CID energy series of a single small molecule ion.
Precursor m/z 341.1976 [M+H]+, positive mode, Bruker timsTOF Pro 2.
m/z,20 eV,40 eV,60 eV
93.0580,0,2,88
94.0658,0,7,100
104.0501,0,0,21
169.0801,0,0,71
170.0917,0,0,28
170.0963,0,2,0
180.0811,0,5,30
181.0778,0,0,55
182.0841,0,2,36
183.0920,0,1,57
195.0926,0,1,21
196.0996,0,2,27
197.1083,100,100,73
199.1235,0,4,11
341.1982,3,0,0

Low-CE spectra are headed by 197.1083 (C13H13N2+); high-CE spectra are headed by 94.0658 (C6H8N+).
1. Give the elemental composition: C19H24N4O2
2. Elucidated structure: c1(N(C)c2ccc(CN3CC(OC)CC3C(N)=O)cn2)ccccc1
3. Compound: (2S,4S)-4-methoxy-1-({6-[methyl(phenyl)amino]pyridin-3-yl}methyl)pyrrolidine-2-carboxamide
